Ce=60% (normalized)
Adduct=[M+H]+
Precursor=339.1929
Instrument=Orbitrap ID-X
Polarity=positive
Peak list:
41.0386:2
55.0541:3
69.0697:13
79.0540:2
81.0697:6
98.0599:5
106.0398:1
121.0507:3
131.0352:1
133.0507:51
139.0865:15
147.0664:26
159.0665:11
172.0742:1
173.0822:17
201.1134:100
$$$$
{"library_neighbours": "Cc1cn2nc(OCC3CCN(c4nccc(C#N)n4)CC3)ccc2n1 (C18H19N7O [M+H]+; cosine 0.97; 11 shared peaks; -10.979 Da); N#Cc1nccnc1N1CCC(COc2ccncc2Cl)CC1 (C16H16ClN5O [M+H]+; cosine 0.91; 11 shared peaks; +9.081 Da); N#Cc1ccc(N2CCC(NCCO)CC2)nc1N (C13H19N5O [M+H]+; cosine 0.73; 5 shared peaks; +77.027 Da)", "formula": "C18H22N6O", "fragments": "201.1134 C11H13N4+; 147.0664 C7H7N4+; 133.0507 C6H5N4+", "smiles": "c1(C)c(C)nc(C)nc1OCC1CCN(c2nccc(C#N)n2)CC1"}
